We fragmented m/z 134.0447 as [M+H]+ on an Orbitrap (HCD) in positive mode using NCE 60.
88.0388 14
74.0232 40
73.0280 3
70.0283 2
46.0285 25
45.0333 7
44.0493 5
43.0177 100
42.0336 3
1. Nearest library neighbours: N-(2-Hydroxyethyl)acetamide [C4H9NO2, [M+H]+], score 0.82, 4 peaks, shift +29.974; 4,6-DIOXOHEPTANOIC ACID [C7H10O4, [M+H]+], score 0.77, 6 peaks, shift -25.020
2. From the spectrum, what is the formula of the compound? C4H7NO4
3. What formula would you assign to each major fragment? 88.0388 C3H6NO2+, 74.0232 C2H4NO2+, 46.0285 CH4NO+, 45.0333 C2H5O+, 43.0177 C2H3O+
4. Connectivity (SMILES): NC(CC(=O)O)C(=O)O
5. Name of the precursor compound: L-aspartic acid
